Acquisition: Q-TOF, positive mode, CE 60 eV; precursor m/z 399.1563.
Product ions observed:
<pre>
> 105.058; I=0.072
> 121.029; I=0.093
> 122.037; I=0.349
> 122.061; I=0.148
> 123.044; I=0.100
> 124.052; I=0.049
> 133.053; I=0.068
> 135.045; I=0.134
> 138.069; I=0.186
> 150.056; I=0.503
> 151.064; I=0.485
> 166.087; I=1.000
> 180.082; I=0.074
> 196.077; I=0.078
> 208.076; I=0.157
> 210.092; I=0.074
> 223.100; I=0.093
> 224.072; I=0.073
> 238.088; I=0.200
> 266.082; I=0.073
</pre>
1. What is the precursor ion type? [M+H]+
2. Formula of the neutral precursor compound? C21H22N2O6
3. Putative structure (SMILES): COc1ccc(N2CC(C(=O)NCc3cccc(C(=O)O)c3)CC2=O)cc1OC
